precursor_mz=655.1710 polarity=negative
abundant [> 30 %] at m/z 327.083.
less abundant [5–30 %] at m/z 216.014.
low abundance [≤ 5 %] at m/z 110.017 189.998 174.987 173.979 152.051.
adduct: [2M-H]-
neutral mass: 328.0893
formula: C14H17FN2O4S
fragments: 216.014 C8H7FNO3S-
name: N-[1-(3,5-dimethyl-1,2-oxazol-4-yl)propan-2-yl]-3-fluoro-5-hydroxybenzene-1-sulfonamide
smiles: Cc1noc(C)c1CC(C)NS(=O)(=O)c1cc(O)cc(F)c1
instrument: Bruker timsTOF Pro 2
collision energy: stepped 20/40/60 eV
ccs: 237.7
